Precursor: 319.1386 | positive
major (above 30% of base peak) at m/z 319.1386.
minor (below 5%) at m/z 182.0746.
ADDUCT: [M+H]+
CANDIDATE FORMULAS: C16H19FN4S (-0.4 ppm), C9H23ClN4O6 (+2.2 ppm), C12H22ClF3N2O2 (-2.7 ppm), C14H26Cl2F2O (-4.9 ppm); 24 CHNOPSFCl formulas within 5 ppm
FORMULA: C16H19FN4S
FRAGMENTS: 182.0746 C8H12N3S+
RDBE: 9
SMILES: CSc1ncc(C)c(N2CCN(c3ccc(F)cc3)CC2)n1
NAME: 4-[4-(4-fluorophenyl)piperazin-1-yl]-5-methyl-2-(methylsulfanyl)pyrimidine
INSTRUMENT: Orbitrap ID-X
COLLISION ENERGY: NCE 20
